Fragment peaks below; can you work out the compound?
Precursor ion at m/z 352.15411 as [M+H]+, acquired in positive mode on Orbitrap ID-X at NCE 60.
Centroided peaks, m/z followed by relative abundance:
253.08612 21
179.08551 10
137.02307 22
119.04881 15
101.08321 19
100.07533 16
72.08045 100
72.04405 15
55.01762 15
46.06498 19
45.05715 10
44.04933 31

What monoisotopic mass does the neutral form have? 351.1471. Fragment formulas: 253.08612 C16H13O3+, 101.08321 C5H11NO+, 72.08045 C4H10N+, 46.06498 C2H8N+, 44.04933 C2H6N+. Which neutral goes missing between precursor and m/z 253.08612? C5H9NO. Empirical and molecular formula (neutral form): C21H21NO4. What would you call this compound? IMT1. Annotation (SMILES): Cc1ccccc1-c1cc(=O)oc2cc(OC(C)C(=O)N(C)C)ccc12.
